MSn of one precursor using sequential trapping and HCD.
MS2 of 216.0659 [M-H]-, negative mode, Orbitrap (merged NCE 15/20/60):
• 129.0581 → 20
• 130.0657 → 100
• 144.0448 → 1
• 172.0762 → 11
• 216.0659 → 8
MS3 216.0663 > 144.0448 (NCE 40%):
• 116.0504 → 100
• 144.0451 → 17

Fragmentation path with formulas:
C12H10NO3- -(C3H4O2)-> C9H6NO-
{"formula": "C12H11NO3", "smiles": "Cc1ccccc1-c1noc(C)c1C(=O)O"}
